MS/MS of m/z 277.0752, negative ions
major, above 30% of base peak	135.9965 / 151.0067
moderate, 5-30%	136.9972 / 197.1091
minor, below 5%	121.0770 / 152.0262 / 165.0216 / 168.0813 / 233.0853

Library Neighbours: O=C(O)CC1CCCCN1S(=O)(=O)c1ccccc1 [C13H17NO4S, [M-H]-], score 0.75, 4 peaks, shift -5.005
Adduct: [M-H]-
Formula: C14H15ClN2O2
Groups: carboxylic acid, aniline nitrogen, nitrile, benzene ring, piperidine, aryl chloride
Smiles: C1CC(C)(C(=O)O)CCN1c1ccc(Cl)cc1C#N
Instrument: Bruker timsTOF Pro 2
Collision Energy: 40 eV
Ccs: 167.0
